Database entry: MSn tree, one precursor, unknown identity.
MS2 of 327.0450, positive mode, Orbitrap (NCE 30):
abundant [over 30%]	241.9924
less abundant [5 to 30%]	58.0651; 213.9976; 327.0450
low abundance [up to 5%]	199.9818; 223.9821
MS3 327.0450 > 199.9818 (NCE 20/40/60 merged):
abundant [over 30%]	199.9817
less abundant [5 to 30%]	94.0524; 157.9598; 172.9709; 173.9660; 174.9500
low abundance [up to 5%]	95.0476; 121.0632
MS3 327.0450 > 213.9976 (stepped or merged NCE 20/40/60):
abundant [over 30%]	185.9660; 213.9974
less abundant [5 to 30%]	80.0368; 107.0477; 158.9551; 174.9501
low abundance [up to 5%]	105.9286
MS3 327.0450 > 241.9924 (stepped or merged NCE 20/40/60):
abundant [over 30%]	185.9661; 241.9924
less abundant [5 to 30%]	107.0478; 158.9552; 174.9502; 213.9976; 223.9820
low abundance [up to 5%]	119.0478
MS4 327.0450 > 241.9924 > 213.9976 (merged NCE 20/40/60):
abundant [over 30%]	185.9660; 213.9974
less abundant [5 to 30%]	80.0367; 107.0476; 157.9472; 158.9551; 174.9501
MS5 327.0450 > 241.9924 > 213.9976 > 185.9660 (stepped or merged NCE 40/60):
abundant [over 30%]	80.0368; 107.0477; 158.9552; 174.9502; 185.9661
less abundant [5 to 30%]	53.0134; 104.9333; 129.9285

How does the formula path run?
C12H16BrN4O2+ -(C6H9NO2)-> C6H7BrN3+
C12H16BrN4O2+ -(C5H7NO2)-> C7H9BrN3+
C12H16BrN4O2+ -(C4H7NO)-> C8H9BrN3O+ -(CO)-> C7H9BrN3+ -(C2H4)-> C5H5BrN3+
- Fragmented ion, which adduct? [M+H]+
- Molecular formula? C12H15BrN4O2
- Compound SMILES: n1cc(Br)cnc1N1CCOC(C(=O)NC2CC2)C1
